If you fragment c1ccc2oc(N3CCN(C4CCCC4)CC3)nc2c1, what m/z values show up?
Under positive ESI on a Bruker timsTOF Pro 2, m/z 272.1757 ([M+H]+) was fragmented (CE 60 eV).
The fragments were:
peak_mz | 77.0396 | 80.0512 | 90.0347 | 91.0431 | 91.0552 | 92.0505 | 93.0343 | 105.0456 | 106.0662 | 116.0506 | 117.0581 | 118.0654 | 119.0373 | 120.0451 | 133.0406 | 134.0588 | 135.0562 | 147.0562 | 159.0566 | 161.0720
Relative | 11 | 7 | 5 | 4 | 28 | 13 | 29 | 6 | 9 | 3 | 24 | 4 | 11 | 24 | 4 | 61 | 37 | 16 | 3 | 100
Ion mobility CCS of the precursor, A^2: 167.7
